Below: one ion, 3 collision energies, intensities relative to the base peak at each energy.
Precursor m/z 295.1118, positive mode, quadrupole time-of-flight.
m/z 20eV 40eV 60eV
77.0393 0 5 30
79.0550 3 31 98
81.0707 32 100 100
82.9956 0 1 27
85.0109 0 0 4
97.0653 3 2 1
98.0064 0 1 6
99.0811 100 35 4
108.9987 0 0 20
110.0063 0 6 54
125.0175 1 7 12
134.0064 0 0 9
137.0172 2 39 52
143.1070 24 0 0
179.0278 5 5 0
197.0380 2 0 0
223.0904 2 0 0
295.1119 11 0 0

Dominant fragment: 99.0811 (C6H11O+) at low energy, 81.0707 (C6H9+) at high energy.
Which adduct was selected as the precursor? [M+H]+
Peak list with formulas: 143.1070 C8H15O2+, 137.0172 C6H5N2S+, 125.0175 C5H5N2S+, 99.0811 C6H11O+, 82.9956 C4H3S+, 81.0707 C6H9+, 79.0550 C6H7+
Give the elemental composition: C14H18N2O3S
Structure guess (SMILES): CC(OCC1CCCCO1)c1nc(-c2ccsc2)no1
